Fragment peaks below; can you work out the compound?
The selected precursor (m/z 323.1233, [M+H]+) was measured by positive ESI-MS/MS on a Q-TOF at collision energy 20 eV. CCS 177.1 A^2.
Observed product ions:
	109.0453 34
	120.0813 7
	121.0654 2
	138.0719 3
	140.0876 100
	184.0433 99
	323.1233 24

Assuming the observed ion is [M+H]+, M is 323.1233 - 1.0073 = 322.1160 Da.
Accurate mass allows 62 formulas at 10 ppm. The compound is C16H19FN2O2S (+2.8 ppm, 8 rings plus double bonds).
Fragment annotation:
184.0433 C8H10NO2S+, loss of C8H10FN
140.0876 C8H11FN+, loss of C8H9NO2S
138.0719 C8H9FN+, loss of C8H11NO2S
120.0813 C8H10N+, loss of C8H10FNO2S
109.0453 C7H6F+, loss of C9H14N2O2S; fluorobenzyl
Likely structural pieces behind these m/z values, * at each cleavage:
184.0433 *C(C)c1ccc(S(N)(=O)=O)cc1
140.0876 *N(C)Cc1ccccc1F
138.0719 *N(C)Cc1ccccc1F
120.0813 *c1ccccc1CN(*)C
Output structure CC(c1ccc(S(N)(=O)=O)cc1)N(C)Cc1ccccc1F, formula C16H19FN2O2S.
